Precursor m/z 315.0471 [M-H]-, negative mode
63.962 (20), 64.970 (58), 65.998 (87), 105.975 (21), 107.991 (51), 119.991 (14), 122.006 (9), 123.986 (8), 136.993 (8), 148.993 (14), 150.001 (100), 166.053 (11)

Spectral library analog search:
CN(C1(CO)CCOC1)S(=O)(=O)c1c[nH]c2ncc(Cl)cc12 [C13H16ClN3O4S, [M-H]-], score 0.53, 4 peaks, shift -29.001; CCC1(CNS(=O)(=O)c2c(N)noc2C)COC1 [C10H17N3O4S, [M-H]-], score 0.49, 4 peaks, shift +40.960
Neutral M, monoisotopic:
316.0551
Neutral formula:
C12H16N2O4S2
Structure, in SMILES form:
CCOCCCNS(=O)(=O)c1cc(-c2ccno2)cs1
MS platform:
Orbitrap ID-X
CE:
NCE 45
